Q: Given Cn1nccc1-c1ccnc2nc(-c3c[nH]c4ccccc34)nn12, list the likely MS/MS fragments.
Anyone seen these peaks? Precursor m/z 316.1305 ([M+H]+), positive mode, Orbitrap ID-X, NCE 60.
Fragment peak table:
DOMINANT (> 30 %): m/z 131.0600	117.0569 [C8H7N+]	116.0491 [C8H6N+]
INTERMEDIATE (5–30 %): m/z 316.1303 [C17H14N7+]	289.1202	177.0766	159.0662	157.0633	132.0552	107.0599	105.0443
MINOR (≤ 5 %): m/z 288.1128	156.0551	104.0491	89.0383
